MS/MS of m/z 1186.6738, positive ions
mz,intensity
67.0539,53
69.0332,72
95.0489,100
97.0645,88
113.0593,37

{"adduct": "[M+NH4]+", "formula": "C60H96O22", "precursor_ion": "C60H100NO22+", "class": "Steroids and steroid derivatives", "np_class": "Terpenoids; Steroids; Pregnane steroids", "smiles": "O(C1CC(OC)C(OC2OC(CO)C(O)C(O)C2O)C(C)O1)C1C(C)OC(OC2C(C)OC(OC3C(C)OC(OC4CCC5(C)C(=CCC6C5CC(OC(=O)C(C)=CC)C5(C)C(C(C)=O)CCC65O)C4)CC3OC)CC2OC)CC1OC", "name": "Hoodigoside I", "reported_from": "Hoodia gordonii", "instrument": "Orbitrap ID-X", "collision_energy": "NCE 60%"}
